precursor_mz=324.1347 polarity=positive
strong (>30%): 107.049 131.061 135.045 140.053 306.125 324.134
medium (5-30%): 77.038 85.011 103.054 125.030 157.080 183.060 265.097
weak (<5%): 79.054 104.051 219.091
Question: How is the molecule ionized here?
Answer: [M+H]+
Question: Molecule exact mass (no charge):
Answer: 323.1270
Question: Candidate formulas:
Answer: C18H17N3O3 (+1.3 ppm), C12H18N7O2P (+4.5 ppm), C12H19F2N3O5 (-5.7 ppm), C11H14FN9O2 (+6.1 ppm), C9H20F3N3O6 (-9.3 ppm); 43 CHNOPSFCl formulas within 10 ppm
Question: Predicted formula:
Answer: C18H17N3O3
Question: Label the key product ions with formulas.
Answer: 306.125 C18H16N3O2+; 135.045 C8H7O2+; 131.061 C8H7N2+; 107.049 C7H7O+; 77.038 C6H5+
Question: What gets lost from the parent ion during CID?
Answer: H2O (water) to 306.125
Question: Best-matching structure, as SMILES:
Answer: C(c1ccc(C(=O)O)cc1)N(C)C(=O)Cn1ncc2ccccc21
Question: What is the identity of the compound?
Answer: 4-{[2-(1H-indazol-1-yl)-N-methylacetamido]methyl}benzoic acid
Question: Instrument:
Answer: Bruker timsTOF Pro 2
Question: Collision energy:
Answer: 20/40/60 eV combined
Question: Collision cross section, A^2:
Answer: 174.6
